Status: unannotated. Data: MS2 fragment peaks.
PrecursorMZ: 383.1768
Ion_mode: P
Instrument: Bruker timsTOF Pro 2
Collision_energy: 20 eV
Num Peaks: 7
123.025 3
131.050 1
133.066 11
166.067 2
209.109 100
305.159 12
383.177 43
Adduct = [M+H]+
Formula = C22H23FN2O3
Groups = amide, benzene ring, piperazine, aryl fluoride
Smiles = O=C(CC1CCOc2ccccc21)N1CCN(C(=O)c2cccc(F)c2)CC1
